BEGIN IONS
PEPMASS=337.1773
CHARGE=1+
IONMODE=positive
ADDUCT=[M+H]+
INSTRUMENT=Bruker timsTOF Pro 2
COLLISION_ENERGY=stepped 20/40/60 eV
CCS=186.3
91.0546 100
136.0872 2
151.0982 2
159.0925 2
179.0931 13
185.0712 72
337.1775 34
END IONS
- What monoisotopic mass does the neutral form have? 336.1699
- What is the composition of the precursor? C18H21N6O+
- What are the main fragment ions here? 185.0712 C11H9N2O+; 179.0931 C8H11N4O+; 91.0546 C7H7+
- Ion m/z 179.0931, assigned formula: C8H11N4O+
- Assign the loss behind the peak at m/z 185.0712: C7H12N4
- Motif-indicating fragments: 91.0546 = benzyl/tropylium
- Determine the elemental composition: C18H20N6O
- Calc. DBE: 12
- Which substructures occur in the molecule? amide, benzene ring, pyrrolidine, pyrazole
- Report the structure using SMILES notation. Cc1nc(C2CCN(C(=O)c3cnn(Cc4ccccc4)c3)C2)n[nH]1
- What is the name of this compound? 3-[1-(1-benzyl-1H-pyrazole-4-carbonyl)pyrrolidin-3-yl]-5-methyl-1H-1,2,4-triazole
